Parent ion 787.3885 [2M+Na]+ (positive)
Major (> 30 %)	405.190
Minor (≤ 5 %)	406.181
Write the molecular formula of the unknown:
C21H26N4O3
Instrument:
Bruker timsTOF Pro 2
CE:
20/40/60 eV combined
Collision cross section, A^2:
267.8
